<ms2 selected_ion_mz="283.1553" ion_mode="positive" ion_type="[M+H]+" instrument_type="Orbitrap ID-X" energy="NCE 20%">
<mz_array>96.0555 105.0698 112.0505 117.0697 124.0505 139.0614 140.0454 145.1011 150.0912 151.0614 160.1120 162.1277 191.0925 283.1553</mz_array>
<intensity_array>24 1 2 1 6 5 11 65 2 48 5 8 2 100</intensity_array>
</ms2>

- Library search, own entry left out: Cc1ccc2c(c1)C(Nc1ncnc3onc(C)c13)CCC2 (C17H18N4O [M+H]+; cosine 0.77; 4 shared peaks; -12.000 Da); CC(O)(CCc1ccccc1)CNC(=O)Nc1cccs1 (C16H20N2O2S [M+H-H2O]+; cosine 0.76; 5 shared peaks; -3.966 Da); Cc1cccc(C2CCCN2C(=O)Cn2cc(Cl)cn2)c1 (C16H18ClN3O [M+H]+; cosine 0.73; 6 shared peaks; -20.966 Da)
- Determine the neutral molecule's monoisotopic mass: 282.1481
- Which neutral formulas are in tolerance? C16H18N4O (-0.1 ppm), C16H26S2 (+1.5 ppm), C8H22N6O3S (+2.2 ppm), C15H22O5 (+4.6 ppm); 9 CHNOPSFCl formulas within 5 ppm
- Chemical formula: C16H18N4O
- What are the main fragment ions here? 151.0614 C6H7N4O+; 145.1011 C11H13+; 96.0555 C4H6N3+
- Name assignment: 3-[3-(2-methylphenyl)pyrrolidine-1-carbonyl]pyrazin-2-amine
- Which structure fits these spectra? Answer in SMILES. Cc1ccccc1C1CCN(C(=O)c2nccnc2N)C1
